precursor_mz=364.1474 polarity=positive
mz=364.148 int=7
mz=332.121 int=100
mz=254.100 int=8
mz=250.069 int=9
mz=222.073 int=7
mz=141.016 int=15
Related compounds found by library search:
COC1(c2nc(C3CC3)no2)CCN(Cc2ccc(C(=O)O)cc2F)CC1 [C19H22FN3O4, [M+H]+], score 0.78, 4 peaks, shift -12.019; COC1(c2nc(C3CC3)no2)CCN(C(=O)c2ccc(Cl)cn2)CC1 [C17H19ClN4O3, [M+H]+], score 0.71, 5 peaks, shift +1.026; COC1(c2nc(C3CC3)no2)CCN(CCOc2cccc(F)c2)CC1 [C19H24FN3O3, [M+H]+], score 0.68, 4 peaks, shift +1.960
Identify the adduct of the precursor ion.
[M+H]+
Possible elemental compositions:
C18H19F2N3O3 (+1.9 ppm), C21H18FN3O2 (+5.0 ppm), C14H15F2N9O (+9.3 ppm); 83 CHNOPSFCl formulas within 10 ppm
What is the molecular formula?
C18H19F2N3O3
Which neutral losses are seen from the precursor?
CH4O (methanol) to 332.121
Structure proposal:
COC1(c2nc(C3CC3)no2)CCN(C(=O)c2cc(F)cc(F)c2)CC1
MS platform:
Bruker timsTOF Pro 2
Which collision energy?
20 eV
CCS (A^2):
189.2
